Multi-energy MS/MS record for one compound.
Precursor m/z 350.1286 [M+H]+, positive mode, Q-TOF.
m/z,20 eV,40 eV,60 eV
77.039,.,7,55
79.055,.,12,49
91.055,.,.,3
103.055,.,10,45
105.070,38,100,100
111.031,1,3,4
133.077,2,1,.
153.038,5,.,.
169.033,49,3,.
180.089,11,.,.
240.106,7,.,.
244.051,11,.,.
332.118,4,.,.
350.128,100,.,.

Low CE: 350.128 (C15H20N5O3S+) most intense. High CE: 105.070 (C8H9+) most intense.
Fragments: 180.089 C7H10N5O+, 169.033 C8H9O2S+, 105.070 C8H9+, 103.055 C8H7+, 77.039 C6H5+
Formula: C15H19N5O3S
Smiles: Cc1ccc(S(=O)(=O)Nc2[nH]nnc2C(=O)N2CCCC2)c(C)c1
